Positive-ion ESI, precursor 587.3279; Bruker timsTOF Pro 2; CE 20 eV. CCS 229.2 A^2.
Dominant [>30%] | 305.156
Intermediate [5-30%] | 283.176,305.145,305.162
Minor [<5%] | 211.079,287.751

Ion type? [2M+Na]+
What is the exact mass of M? 282.1692
Formula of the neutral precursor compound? C13H22N4O3
